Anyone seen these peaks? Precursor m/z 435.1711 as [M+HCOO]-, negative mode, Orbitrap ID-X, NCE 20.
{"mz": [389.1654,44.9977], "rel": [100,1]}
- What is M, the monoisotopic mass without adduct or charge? 390.1726
- Formulas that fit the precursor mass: C19H32ClO4P (+0.6 ppm), C19H26N4O3S (+0.9 ppm), C18H28ClFN2O4 (+1.9 ppm), C20H19FN8 (+3.1 ppm), C16H24F6N2O2 (-3.3 ppm); 54 CHNOPSFCl formulas within 5 ppm
- what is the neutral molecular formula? C19H26N4O3S
- Top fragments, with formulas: 389.1654 C19H25N4O3S-
- SMILES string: CCNS(=O)(=O)c1ccc(C)c(C(=O)N2CCCCC2c2ccnn2C)c1
